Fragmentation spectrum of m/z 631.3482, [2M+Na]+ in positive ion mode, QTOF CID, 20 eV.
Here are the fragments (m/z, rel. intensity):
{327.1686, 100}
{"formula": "C17H24N2O3", "precursor_ion": "C34H48N4NaO6+", "fragments": "327.1686 C17H24N2NaO3+"}
